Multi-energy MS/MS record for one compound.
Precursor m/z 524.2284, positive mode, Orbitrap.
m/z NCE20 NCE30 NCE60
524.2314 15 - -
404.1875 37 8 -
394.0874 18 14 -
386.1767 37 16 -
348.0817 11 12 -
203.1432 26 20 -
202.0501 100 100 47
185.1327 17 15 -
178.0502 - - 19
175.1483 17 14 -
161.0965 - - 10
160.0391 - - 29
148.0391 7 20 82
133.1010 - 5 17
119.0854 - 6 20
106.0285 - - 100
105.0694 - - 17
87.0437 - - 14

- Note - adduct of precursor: [M+H-H2O]+
- Best-fit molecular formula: C29H35NO9
- What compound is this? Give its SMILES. CC(=O)OCC1(C)C(OC(C)=O)CCC2(C)C1CC(O)C1(C)Oc3cc(-c4cccnc4)oc(=O)c3C(O)C21
- What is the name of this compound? 7-deacetylpyripyropene A
- In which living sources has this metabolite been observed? Neosartorya pseudofischeri, Aspergillus fumigatus, Aspergillus fischeri
